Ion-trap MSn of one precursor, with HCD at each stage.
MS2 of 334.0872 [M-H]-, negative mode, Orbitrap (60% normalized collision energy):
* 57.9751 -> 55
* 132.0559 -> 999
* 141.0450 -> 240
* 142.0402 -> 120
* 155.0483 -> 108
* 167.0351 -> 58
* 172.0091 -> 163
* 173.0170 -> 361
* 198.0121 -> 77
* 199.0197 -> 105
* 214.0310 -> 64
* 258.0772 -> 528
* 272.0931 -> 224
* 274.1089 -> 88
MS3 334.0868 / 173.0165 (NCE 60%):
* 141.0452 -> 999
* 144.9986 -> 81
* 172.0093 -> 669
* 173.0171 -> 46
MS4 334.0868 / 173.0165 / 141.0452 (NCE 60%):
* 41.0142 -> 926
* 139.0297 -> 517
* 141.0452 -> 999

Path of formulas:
C16H12N7S-, minus C7H7N5 gives C9H5N2S-, minus S gives C9H5N2-
Predicted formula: C16H13N7S
Please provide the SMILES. Cc1cccnc1Nc1nc(-c2cccc(-n3cnnn3)c2)cs1
